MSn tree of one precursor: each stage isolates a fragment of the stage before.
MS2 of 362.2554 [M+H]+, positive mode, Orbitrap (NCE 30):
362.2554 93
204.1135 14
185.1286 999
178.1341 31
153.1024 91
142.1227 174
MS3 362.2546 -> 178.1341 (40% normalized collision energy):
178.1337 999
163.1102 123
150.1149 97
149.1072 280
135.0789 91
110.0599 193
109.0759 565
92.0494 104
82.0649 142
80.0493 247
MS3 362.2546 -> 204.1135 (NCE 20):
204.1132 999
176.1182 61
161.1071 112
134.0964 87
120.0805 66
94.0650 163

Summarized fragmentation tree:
C19H32N5O2+ -(C9H16N2O2)-> C10H16N3+
C19H32N5O2+ -(C8H18N2O)-> C11H14N3O+
{"formula": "C19H31N5O2", "smiles": "COCCN1CCC(NC(=O)N2CCc3cnc(C(C)C)nc3C2)CC1"}
